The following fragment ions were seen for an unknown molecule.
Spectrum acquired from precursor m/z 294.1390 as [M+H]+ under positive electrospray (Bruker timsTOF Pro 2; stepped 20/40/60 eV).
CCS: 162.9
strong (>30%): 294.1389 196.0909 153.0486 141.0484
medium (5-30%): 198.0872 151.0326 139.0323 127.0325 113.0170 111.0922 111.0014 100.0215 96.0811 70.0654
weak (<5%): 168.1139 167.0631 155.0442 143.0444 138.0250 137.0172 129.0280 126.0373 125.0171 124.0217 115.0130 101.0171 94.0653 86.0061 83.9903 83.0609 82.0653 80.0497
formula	C13H19N5OS
smiles	CCc1nc(CN2CCCN(c3nccs3)CC2)no1
name	1-[(5-ethyl-1,2,4-oxadiazol-3-yl)methyl]-4-(1,3-thiazol-2-yl)-1,4-diazepane
